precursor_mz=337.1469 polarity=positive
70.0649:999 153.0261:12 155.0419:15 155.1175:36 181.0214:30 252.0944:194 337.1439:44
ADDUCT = [M+H]+
CANDIDATE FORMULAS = C16H18F2N4O2 (-0.5 ppm), C21H21ClN2 (+0.9 ppm), C13H22ClF5N2 (+1.4 ppm), C15H25FO5S (-3.1 ppm), C12H25N4O3PS (+3.3 ppm); 30 CHNOPSFCl formulas within 5 ppm
FORMULA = C16H18F2N4O2
RDBE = 9
SMILES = CC(C)NC(=O)N1CCCC1c1nc(-c2ccc(F)cc2F)no1
NAME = 2-[3-(2,4-DIFLUOROPHENYL)-1,2,4-OXADIAZOL-5-YL]-N-(PROPAN-2-YL)PYRROLIDINE-1-CARBOXAMIDE
INSTRUMENT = Orbitrap ID-X
COLLISION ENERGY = stepped or merged NCE 15/20/60
